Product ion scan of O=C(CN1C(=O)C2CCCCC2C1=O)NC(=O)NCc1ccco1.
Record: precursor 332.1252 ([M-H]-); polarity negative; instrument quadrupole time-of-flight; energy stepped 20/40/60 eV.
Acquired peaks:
SMALL (≤ 5 %): m/z 163.0875 [C9H11N2O-]
MEDIUM (5–30 %): m/z 191.0823 [C10H11N2O2-] 332.1258 [C16H18N3O5-] 152.0721 [C8H10NO2-]
LARGE (> 30 %): m/z 209.0932 [C10H13N2O3-]
